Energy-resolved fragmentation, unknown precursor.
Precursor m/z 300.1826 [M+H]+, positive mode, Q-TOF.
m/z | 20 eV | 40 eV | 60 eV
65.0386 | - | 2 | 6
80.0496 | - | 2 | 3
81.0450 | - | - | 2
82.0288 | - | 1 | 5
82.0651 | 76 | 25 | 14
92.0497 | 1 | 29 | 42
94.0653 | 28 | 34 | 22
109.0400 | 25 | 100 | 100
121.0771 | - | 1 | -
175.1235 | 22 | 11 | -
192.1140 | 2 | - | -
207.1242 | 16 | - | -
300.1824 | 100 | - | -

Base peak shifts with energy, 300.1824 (C16H22N5O+) first, then 109.0400 (C5H5N2O+) at the top of the ramp.
FRAGMENTS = 207.1242 C10H15N4O+, 175.1235 C11H15N2+, 109.0400 C5H5N2O+, 94.0653 C6H8N+, 92.0497 C6H6N+, 82.0651 C5H8N+
FORMULA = C16H21N5O
SMILES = Cn1cc(C(=O)NC2CCN(Cc3cccnc3)CC2)cn1
